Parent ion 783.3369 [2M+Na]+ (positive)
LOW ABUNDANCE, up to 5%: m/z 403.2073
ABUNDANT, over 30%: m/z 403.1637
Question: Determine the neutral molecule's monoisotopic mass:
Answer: 380.1736
Question: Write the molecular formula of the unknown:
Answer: C22H24N2O4
Question: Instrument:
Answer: Bruker timsTOF Pro 2
Question: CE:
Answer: 20 eV
Question: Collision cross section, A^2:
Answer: 265.8
